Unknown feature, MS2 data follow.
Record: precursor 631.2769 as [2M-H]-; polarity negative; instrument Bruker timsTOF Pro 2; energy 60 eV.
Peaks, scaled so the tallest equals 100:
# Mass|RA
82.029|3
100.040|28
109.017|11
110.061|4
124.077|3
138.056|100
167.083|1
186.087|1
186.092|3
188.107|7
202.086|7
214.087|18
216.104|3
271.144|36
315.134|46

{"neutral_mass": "316.1423", "formula": "C17H20N2O4", "rdbe": "9", "smiles": "Cc1ccc(CN2CC(C(=O)NC3(C(=O)O)CC3)CC2=O)cc1"}
